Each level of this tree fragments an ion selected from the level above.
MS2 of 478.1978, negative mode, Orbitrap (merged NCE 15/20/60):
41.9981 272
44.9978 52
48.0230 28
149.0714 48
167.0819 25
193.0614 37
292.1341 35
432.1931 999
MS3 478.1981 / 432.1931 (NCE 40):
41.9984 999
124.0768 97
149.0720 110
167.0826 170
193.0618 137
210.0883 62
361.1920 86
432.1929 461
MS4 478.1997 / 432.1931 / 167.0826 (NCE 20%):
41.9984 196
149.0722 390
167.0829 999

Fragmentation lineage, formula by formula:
C26H28N3O6-, minus CH2O2 gives C25H26N3O4-, minus C17H15NO2 gives C8H11N2O2-
ADDUCT: [M+HCOO]-
FORMULA: C25H27N3O4
SMILES: CC1Cc2cc(-c3ccc(CNC(=O)C4CCC5(CC4)NC(=O)NC5=O)cc3)ccc2O1
